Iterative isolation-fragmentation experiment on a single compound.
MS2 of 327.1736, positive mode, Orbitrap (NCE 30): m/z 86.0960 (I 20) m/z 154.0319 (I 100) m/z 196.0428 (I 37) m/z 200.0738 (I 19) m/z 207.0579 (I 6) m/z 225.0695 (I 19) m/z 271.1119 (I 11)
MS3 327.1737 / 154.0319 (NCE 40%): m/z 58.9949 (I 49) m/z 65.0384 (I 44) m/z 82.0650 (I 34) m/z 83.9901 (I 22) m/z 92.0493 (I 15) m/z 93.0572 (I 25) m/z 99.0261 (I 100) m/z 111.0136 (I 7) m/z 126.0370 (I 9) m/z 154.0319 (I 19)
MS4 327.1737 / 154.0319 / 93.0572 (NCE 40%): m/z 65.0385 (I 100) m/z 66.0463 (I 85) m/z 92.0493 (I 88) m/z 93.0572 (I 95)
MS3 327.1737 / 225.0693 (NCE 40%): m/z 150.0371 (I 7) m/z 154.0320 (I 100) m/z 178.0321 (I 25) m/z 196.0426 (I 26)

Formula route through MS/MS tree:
C16H27N2O3S+, minus C9H19NO2 gives C7H8NOS+, minus CHOS gives C6H7N+
C16H27N2O3S+, minus C6H14O gives C10H13N2O2S+
Q: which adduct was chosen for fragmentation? [M+H]+
What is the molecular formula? C16H26N2O3S
Write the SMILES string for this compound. CC(C)(C)NCCC(=O)Nc1sc(CC)cc1C(=O)OCC
